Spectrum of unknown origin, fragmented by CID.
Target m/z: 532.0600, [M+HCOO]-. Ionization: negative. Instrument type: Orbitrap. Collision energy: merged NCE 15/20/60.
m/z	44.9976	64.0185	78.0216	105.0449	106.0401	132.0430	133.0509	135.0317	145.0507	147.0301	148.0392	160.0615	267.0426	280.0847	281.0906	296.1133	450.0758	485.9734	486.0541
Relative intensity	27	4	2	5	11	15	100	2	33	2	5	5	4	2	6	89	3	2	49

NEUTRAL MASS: 487.0637
PRECURSOR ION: C23H20Cl2N5O4S-
NEUTRAL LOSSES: CH2O2 (formic acid from the adduct) to 486.0541
FORMULA: C22H19Cl2N5O2S
GROUPS: amide, methoxy, thioether, benzene ring, aryl chloride
SMILES: COc1ccc(C(=O)NCCc2nnc3ccc(SCc4ccc(Cl)cc4Cl)nn23)cc1
